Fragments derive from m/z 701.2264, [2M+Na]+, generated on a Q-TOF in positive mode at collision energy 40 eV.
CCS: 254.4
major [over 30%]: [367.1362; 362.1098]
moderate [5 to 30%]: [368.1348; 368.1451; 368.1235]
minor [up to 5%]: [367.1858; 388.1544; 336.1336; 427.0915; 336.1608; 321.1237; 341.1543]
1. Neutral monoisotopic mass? 339.1195
2. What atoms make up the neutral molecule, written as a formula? C16H16F3N3O2
3. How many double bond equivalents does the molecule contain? 9
